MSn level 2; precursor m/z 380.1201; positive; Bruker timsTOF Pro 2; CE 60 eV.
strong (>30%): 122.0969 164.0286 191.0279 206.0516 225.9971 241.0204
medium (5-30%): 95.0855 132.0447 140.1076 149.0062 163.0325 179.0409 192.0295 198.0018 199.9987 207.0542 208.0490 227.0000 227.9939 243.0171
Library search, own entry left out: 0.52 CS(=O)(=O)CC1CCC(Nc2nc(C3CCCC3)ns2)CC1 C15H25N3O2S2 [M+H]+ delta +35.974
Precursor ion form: [M+H]+
Theoretical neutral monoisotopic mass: 379.1121
Which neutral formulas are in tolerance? C12H17F3N7O2P (-1.4 ppm), C18H22ClN3O2S (+1.8 ppm), C9H23Cl2N7O5 (-2.5 ppm), C12H24ClF2N3O4S (-4.2 ppm), C11H25NO11S (-5.3 ppm); 124 CHNOPSFCl formulas within 10 ppm
Formula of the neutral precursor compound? C18H22ClN3O2S
Precursor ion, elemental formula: C18H23ClN3O2S+
Q: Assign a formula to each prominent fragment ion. 241.0204 C10H10ClN2OS+, 225.9971 C12H4NO2S+, 191.0279 C9H7N2OS+, 163.0325 C8H7N2S+, 122.0969 C8H12N+
Structure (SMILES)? COc1ccc(-c2csc(NC(=O)CCC3CCNCC3)n2)cc1Cl
